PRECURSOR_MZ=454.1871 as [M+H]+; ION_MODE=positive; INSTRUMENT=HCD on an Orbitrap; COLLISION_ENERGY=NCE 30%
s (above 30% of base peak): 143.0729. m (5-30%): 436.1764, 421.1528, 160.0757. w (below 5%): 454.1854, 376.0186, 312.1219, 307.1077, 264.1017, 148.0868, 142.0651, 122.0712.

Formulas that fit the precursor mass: C26H23N5O3 (-0.6 ppm), C19H28F4N3O3P (-1.4 ppm), C20H34Cl2FN3OS (+3.2 ppm); 93 CHNOPSFCl formulas within 5 ppm. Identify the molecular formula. C26H23N5O3. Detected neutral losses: H2O (water) to 436.1764. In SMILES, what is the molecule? c1cc(OC)c(OCc2ccc3ccccc3n2)cc1NC(=O)c1cc(C)nc2cc(C)nn12.
